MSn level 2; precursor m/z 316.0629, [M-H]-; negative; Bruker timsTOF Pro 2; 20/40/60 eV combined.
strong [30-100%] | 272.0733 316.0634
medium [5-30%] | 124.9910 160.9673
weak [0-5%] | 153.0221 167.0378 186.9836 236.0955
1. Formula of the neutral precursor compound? C13H17Cl2N3O2
2. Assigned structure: CCC(C(=O)O)N1CCN(c2ncc(Cl)cc2Cl)CC1
3. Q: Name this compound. 2-[4-(3,5-dichloropyridin-2-yl)piperazin-1-yl]butanoic acid
